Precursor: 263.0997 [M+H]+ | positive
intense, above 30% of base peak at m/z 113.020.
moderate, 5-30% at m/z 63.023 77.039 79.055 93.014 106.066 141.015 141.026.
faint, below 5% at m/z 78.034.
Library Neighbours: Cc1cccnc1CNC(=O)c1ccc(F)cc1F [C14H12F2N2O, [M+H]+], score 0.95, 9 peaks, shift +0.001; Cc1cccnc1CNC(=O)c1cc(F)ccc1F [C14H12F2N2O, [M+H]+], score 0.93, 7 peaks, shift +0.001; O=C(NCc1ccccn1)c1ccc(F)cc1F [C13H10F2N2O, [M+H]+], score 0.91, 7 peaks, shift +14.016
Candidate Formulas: C14H12F2N2O (+2.5 ppm), C8H15ClN6O2 (-7.9 ppm), C9H15FN4O2S (+9.3 ppm); 22 CHNOPSFCl formulas within 10 ppm
Formula: C14H12F2N2O
Precursor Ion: C14H13F2N2O+
Rdbe: 9
Smiles: Cc1cccnc1CNC(=O)c1cccc(F)c1F
Instrument: Bruker timsTOF Pro 2
Collision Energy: 60 eV
Ccs: 155.4
